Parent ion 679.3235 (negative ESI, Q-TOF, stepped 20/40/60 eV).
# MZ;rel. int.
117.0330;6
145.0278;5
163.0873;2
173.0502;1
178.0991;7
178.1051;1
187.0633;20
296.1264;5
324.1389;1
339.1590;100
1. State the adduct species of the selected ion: [2M-H]-
2. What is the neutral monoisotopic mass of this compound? 340.1648
3. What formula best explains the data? C17H20N6O2
4. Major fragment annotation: 187.0633 C9H7N4O-, 178.0991 C9H12N3O-
5. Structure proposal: COc1c(C2CCCN2C(=O)c2ccc3[nH]nnc3c2)c(C)nn1C
